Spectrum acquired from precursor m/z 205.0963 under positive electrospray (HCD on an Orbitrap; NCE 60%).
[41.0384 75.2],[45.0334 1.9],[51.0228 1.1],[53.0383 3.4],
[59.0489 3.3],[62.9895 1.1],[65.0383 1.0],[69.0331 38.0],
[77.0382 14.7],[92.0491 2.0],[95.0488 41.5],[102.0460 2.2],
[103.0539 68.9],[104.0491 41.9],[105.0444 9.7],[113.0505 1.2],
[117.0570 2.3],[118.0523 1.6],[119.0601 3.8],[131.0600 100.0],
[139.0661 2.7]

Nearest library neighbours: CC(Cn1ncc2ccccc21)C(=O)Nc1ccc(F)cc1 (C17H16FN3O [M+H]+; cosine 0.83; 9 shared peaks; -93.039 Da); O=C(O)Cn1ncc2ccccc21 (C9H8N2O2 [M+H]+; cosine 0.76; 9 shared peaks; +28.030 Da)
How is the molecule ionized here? [M+H]+
Molecular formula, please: C11H12N2O2
Do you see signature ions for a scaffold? 77.0382 = phenyl
Compute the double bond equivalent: 7
Groups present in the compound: carboxylic acid; benzene ring; pyrazole
Identify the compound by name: 3-(1H-indazol-1-yl)-2-methylpropanoic acid
Please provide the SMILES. C(=O)(O)C(C)Cn1ncc2ccccc21
